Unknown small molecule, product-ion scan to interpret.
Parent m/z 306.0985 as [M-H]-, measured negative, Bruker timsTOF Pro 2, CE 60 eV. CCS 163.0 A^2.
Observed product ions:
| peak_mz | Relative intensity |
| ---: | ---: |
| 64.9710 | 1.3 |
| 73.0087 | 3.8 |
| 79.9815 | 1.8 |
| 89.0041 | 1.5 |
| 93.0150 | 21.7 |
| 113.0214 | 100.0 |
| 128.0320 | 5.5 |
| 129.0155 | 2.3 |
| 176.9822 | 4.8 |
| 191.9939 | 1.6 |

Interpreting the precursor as [M-H]- gives M = 306.0985 + 1.0073, i.e. 307.1058 Da.
Within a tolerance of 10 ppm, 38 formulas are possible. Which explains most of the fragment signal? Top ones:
C13H19F2NO3S +1.3 ppm, 100%
C13H17ClF3N3 -1.7 ppm, 94%
C11H19ClFN5S +7.8 ppm, 98%
Equal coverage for C13H19F2NO3S and C11H19ClFN5S in the MS/MS; the formula we report is C13H19F2NO3S (+1.3 ppm, RDBE 4).
Product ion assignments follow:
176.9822 C6H3F2O2S-, loss of C7H15NO
113.0214 C6H3F2-, loss of C7H15NO3S
93.0150 C6H2F-, loss of C7H16FNO3S
73.0087 C6H-, loss of C7H17F2NO3S
The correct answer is 3,4-difluoro-N-(1-hydroxy-4,4-dimethylpentan-3-yl)benzene-1-sulfonamide, C13H19F2NO3S, SMILES CC(C)(C)C(CCO)NS(=O)(=O)c1ccc(F)c(F)c1.
